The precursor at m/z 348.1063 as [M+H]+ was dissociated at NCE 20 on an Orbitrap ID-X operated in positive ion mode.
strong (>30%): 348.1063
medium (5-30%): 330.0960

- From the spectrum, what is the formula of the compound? C16H12F3N5O
- MS2 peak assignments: 330.0960 C16H11F3N5+
- Functional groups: amide; benzene ring; pyrazole; pyrimidine; trifluoromethyl
- SMILES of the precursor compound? Cc1nc(C(=O)Nc2cccc(-c3ccn[nH]3)c2)cc(C(F)(F)F)n1
